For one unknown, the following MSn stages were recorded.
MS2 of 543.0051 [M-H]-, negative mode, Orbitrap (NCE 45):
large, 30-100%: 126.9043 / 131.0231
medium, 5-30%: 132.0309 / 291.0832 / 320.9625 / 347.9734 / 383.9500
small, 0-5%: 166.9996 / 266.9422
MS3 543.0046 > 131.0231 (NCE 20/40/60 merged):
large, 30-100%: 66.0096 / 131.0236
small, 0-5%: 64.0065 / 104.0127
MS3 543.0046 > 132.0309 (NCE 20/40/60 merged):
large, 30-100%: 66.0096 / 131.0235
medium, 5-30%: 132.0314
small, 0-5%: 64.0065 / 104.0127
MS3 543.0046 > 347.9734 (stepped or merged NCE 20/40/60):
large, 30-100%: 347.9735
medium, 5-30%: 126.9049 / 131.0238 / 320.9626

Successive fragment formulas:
C18H17ClIN6O4- -(C14H12ClIN5)-> C4H5NO4-
C18H17ClIN6O4- -(C13H15ClINO4)-> C5H2N5-
Give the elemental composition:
C18H18ClIN6O4
Identify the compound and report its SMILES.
CNC(=O)C1OC(n2cnc3c(NCc4cccc(I)c4)nc(Cl)nc32)C(O)C1O
What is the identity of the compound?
2-Cl-IB-Meca
